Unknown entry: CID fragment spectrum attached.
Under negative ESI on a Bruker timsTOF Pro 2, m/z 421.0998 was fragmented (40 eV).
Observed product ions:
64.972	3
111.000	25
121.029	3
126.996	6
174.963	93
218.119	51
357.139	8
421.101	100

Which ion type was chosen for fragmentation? [M-H]-. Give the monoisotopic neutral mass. 422.1067. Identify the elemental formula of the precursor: C20H22ClN2O4S-. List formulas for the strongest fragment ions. 218.119 C13H16NO2-, 174.963 C6H4ClO2S-, 111.000 C6H4Cl-, 64.972 HO2S-. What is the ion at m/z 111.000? C6H4Cl-. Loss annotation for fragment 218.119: C7H6ClNO2S. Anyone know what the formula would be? C20H23ClN2O4S. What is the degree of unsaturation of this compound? 10. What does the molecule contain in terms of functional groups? amide; sulfonamide; benzene ring; morpholine; aryl chloride. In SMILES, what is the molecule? CC1CN(C(=O)c2ccc(CNS(=O)(=O)c3cccc(Cl)c3)cc2)CC(C)O1. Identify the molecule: 3-chloro-N-{[4-(2,6-dimethylmorpholine-4-carbonyl)phenyl]methyl}benzene-1-sulfonamide.
